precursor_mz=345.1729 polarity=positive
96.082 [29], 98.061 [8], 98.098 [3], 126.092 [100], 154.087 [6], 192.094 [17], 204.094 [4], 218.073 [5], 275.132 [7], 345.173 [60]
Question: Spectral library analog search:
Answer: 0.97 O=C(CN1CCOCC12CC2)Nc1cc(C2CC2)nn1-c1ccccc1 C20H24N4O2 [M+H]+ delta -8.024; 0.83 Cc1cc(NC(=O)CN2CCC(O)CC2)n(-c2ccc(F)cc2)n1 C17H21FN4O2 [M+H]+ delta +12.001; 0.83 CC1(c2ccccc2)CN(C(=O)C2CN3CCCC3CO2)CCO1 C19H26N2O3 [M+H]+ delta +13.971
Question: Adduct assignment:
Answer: [M+H]+
Question: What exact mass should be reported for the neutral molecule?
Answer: 344.1649
Question: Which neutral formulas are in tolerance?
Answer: C18H21FN4O2 (+2.2 ppm), C19H30Cl2O (-5.1 ppm), C21H20N4O (+5.6 ppm), C13H21F5N4O (+6.0 ppm); 54 CHNOPSFCl formulas within 10 ppm
Question: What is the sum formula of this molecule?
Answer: C18H21FN4O2
Question: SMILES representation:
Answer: Cc1cc(NC(=O)CN2CCOCC23CC3)n(-c2ccc(F)cc2)n1
Question: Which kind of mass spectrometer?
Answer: Bruker timsTOF Pro 2
Question: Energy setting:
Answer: 20/40/60 eV combined
Question: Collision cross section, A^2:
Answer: 179.4
